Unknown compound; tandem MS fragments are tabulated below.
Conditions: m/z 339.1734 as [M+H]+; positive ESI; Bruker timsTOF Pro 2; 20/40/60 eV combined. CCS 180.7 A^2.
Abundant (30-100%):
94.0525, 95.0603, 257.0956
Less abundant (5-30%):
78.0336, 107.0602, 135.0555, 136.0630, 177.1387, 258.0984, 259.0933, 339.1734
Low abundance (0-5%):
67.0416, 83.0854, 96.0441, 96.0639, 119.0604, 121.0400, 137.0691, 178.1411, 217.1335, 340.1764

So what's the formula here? C17H26N2O3S. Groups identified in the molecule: pyridine. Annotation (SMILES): CC(C)CS(=O)(=O)CC(=O)n1ccccc1=NC1CCCCC1.
